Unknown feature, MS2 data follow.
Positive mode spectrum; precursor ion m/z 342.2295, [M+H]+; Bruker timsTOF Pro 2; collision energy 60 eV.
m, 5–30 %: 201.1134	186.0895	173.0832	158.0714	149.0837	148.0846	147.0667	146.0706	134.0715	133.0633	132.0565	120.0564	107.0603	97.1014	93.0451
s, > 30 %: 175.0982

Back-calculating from [M+H]+, 342.2295 - 1.0073 yields a neutral mass of 341.2222 Da.
Considering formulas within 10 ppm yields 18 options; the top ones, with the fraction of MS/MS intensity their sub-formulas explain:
C19H27N5O +1.9 ppm, 96%
C17H32N3O2P -2.9 ppm, 88%
C19H32FNOS +9.8 ppm, 69%
Fragment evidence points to C19H27N5O; deviation +1.9 ppm, 9 rings plus double bonds.
Subformula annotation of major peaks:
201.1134 C11H13N4+, loss of C8H15NO
175.0982 C9H11N4+, loss of C10H17NO
134.0715 C7H8N3+, loss of C12H20N2O
132.0565 C7H6N3+, loss of C12H22N2O
97.1014 C7H13+, loss of C12H15N5O
Interpreted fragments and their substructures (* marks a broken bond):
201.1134 *CCN(CC*)c1nccn2nc(C)cc12
134.0715 *c1nccn2nc(C)cc12
132.0565 *c1nccn2nc(C)cc12
97.1014 *CC1CCCCC1
We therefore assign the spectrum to Cc1cc2c(N3CCN(C(=O)CC4CCCCC4)CC3)nccn2n1, a compound of formula C19H27N5O.
